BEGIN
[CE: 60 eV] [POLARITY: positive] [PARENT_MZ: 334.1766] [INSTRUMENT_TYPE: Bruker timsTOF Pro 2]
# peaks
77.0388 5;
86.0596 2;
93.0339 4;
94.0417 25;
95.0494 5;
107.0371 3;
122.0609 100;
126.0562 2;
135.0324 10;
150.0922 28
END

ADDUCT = [M+H]+
FORMULA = C17H23N3O4
SMILES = N1(c2ccc(OCC)cc2)CC(C(=O)NCCNC(C)=O)CC1=O
NAME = N-(2-{[1-(4-ethoxyphenyl)-5-oxopyrrolidin-3-yl]formamido}ethyl)acetamide
